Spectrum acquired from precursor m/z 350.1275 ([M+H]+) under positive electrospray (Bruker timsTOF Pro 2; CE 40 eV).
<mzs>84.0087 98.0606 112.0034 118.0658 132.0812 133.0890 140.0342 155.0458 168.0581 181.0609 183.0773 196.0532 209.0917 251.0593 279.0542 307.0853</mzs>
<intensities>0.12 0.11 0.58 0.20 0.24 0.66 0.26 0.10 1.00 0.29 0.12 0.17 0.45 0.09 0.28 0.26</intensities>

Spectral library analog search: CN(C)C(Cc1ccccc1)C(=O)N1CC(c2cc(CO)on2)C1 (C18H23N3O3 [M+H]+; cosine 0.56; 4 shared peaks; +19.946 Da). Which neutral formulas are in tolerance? C13H21FN3O5P (-0.2 ppm), C15H25ClNO4P (-2.1 ppm), C17H20ClN3O3 (+2.6 ppm), C11H19N5O8 (-9.0 ppm); 81 CHNOPSFCl formulas within 10 ppm. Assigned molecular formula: C17H20ClN3O3. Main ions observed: 307.0853 C15H16ClN2O3+, 209.0917 C10H13N2O3+, 181.0609 C8H9N2O3+, 168.0581 C9H11ClN+, 140.0342 C6H6NO3+, 133.0890 C9H11N+, 132.0812 C9H10N+, 112.0034 C4H2NO3+. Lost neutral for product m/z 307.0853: C2H5N. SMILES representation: C(=O)(c1cc(OCC)no1)N1CCN(c2cccc(Cl)c2C)CC1.
